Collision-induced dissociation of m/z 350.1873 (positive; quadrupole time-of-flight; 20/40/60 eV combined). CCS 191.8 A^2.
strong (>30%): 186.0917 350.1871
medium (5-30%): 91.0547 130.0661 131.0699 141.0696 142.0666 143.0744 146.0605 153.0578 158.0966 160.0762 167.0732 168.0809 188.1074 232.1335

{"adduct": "[M+H]+", "formula": "C21H23N3O2", "fragments": "232.1335 C14H18NO2+, 188.1074 C12H14NO+, 186.0917 C12H12NO+, 168.0809 C12H10N+, 167.0732 C12H9N+, 160.0762 C10H10NO+, 143.0744 C10H9N+, 130.0661 C9H8N+", "smiles": "CCOCC1(C(=O)Nc2cccc(Cn3cnc4ccccc43)c2)CC1"}
